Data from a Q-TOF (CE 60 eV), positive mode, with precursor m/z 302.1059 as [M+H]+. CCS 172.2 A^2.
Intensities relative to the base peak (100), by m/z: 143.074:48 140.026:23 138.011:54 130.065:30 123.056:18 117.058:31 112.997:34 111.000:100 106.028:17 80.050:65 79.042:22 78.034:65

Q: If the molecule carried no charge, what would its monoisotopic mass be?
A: 301.0982
Q: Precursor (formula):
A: C16H17ClN3O+
Q: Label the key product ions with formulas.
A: 143.074 C10H9N+; 140.026 C7H7ClN+; 138.011 C7H5ClN+; 130.065 C9H8N+; 117.058 C8H7N+; 111.000 C6H4Cl+; 80.050 C5H6N+; 78.034 C5H4N+
Q: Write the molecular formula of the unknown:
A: C16H16ClN3O
Q: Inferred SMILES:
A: c1cc(C(=O)NC2CCN(c3ccc(Cl)cc3)C2)ccn1
